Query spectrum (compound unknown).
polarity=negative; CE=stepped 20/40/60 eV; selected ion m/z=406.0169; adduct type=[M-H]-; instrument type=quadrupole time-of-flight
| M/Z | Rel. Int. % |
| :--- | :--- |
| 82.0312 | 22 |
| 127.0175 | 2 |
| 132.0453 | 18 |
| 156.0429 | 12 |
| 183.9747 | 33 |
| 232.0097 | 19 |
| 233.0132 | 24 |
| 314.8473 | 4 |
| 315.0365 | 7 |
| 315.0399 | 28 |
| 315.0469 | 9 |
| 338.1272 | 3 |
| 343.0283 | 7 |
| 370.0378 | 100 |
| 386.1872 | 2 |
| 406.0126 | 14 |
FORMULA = C18H12Cl2FN3O3
SMILES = Cc1onc(-c2ccc(Cl)cc2Cl)c1C(=O)Nc1ccc(F)c(C(N)=O)c1
NAME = N-(3-carbamoyl-4-fluorophenyl)-3-(2,4-dichlorophenyl)-5-methyl-1,2-oxazole-4-carboxamide
